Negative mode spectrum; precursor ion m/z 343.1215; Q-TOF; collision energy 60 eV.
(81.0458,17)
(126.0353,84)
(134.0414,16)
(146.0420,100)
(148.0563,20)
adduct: [M-H]-
formula: C17H17FN4O3
fragments: 148.0563 C9H7FN-; 146.0420 C9H5FN-; 134.0414 C8H5FN-; 126.0353 C9H4N-; 81.0458 C4H5N2-
smiles: Cc1nnc(C2COCCN2C(=O)Cc2c[nH]c3ccc(F)cc23)o1
